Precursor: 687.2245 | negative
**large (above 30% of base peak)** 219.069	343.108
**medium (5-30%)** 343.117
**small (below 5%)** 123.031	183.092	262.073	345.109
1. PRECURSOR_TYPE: [2M-H]-
2. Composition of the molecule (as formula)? C16H17ClN6O
3. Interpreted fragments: 343.108 C16H16ClN6O-; 219.069 C12H12ClN2-; 183.092 C12H11N2-; 123.031 C4H3N4O-
4. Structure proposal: Clc1ccccc1-n1ncc(C(=O)NCc2nnc[nH]2)c1C(C)C
5. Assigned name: 1-(2-chlorophenyl)-5-(propan-2-yl)-N-[(4H-1,2,4-triazol-3-yl)methyl]-1H-pyrazole-4-carboxamide
6. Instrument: Bruker timsTOF Pro 2
7. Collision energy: stepped 20/40/60 eV
8. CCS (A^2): 259.1
